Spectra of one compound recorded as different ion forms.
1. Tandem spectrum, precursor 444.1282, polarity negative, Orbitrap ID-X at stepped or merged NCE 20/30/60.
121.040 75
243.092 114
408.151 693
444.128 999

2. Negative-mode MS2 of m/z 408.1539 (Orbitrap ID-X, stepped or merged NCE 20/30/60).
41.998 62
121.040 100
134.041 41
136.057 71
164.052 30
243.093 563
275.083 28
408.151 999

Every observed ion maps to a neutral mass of 409.1588 from 444.1282 as [M+Cl]-, 409.1612 from 408.1539 as [M-H]-.
- What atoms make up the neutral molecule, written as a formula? C23H21F2N3O2
- Identify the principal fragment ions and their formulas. from the [M+Cl]- precursor, 408.151 C23H20F2N3O2-; 121.040 C6H5N2O-
- SMILES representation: Cc1cc(CNC(=O)c2cncc(C(=O)NCc3ccc(F)c(C)c3)c2)ccc1F
